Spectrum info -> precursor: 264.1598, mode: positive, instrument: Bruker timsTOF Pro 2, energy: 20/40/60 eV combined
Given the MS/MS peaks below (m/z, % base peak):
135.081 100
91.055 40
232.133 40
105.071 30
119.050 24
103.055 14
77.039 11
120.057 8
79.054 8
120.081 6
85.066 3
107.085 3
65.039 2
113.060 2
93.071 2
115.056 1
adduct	[M+H]+
neutral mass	263.1521
precursor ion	C15H22NO3+
fragments	232.133 C14H18NO2+, 135.081 C9H11O+, 120.057 C8H8O+, 119.050 C8H7O+, 105.071 C8H9+, 103.055 C8H7+, 91.055 C7H7+, 77.039 C6H5+
neutral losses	CH4O (methanol) to 232.133
diagnostic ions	91.055 = benzyl/tropylium, 77.039 = phenyl
formula	C15H21NO3
rdbe	6
groups	amide; methoxy; benzene ring
smiles	COCc1ccc(CNC(=O)C2CCOCC2)cc1
